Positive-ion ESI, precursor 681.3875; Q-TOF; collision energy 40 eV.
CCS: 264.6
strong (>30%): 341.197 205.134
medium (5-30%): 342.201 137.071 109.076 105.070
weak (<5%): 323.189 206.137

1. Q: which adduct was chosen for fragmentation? [2M+H]+
2. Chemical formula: C19H24N4O2
3. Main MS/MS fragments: 341.197 C19H25N4O2+, 205.134 C12H17N2O+, 109.076 C6H9N2+
4. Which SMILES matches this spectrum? Cc1ccc(CN2CCC(NC(=O)Cc3c(C)n[nH]c3C)C2=O)cc1
